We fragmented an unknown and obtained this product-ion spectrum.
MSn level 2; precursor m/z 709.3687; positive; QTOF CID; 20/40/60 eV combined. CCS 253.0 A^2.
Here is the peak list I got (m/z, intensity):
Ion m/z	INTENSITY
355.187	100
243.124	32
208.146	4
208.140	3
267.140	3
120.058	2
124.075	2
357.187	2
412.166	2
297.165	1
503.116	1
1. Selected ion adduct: [2M+H]+
2. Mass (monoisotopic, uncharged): 354.1804
3. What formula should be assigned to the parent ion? C36H45N12O4+
4. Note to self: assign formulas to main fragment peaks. 355.187 C18H23N6O2+, 243.124 C13H15N4O+, 208.146 C11H18N3O+
5. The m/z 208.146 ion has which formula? C11H18N3O+
6. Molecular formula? C18H22N6O2
7. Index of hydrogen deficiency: 11
8. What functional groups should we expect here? amide, imidazole
9. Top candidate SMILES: CC(C)c1nc(C2CCCCCN2C(=O)c2nccn3ccnc23)no1
